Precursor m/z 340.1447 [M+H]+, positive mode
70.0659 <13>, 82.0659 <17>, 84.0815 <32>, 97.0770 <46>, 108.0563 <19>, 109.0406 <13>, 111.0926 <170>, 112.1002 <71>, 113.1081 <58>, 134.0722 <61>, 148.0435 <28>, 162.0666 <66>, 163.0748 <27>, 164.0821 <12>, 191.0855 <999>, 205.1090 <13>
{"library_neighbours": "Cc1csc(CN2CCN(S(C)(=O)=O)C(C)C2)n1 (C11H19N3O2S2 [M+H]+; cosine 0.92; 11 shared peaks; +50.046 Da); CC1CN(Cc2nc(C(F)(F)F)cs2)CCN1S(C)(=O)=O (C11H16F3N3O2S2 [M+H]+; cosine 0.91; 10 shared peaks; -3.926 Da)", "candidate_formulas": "C14H21N5O3S (+2.7 ppm), C11H19F2N5O5 (+5.9 ppm), C18H23ClFNO2 (-8.0 ppm), C11H22F5N3OS (-8.7 ppm); 50 CHNOPSFCl formulas within 10 ppm", "formula": "C14H21N5O3S", "smiles": "CC1CN(Cc2cc(-c3cnn(C)c3)no2)CCN1S(C)(=O)=O", "name": "(2S)-1-methanesulfonyl-2-methyl-4-{[3-(1-methyl-1H-pyrazol-4-yl)-1,2-oxazol-5-yl]methyl}piperazine", "instrument": "Bruker timsTOF Pro 2", "collision_energy": "40 eV", "ccs": "184.9"}
